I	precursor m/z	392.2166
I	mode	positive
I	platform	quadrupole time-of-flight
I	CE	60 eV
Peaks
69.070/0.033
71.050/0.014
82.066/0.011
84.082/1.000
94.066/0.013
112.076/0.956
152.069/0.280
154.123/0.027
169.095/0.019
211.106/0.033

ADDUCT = [M+H]+
NEUTRAL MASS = 391.2083
CANDIDATE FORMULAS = C18H28F3N3O3 (+2.7 ppm), C12H29F3N7O2P (+5.3 ppm), C13H31F2N5O4S (+7.3 ppm), C14H31F2N3O7 (-9.4 ppm), C18H26FN7O2 (-9.9 ppm); 61 CHNOPSFCl formulas within 10 ppm
FORMULA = C18H28F3N3O3
PRECURSOR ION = C18H29F3N3O3+
GROUPS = amide, piperidine, trifluoromethyl
NAME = N-[1-(1-butanoylpiperidine-3-carbonyl)-6-(trifluoromethyl)piperidin-3-yl]acetamide
SMILES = CCCC(=O)N1CCCC(C(=O)N2CC(NC(C)=O)CCC2C(F)(F)F)C1
